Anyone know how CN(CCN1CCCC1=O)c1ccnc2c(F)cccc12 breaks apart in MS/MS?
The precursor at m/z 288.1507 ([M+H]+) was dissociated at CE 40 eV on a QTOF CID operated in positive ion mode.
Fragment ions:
69.0337 4
82.0657 2
84.0812 11
112.0761 100
162.0724 2
177.0831 6
189.0827 4
CCS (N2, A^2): 161.0
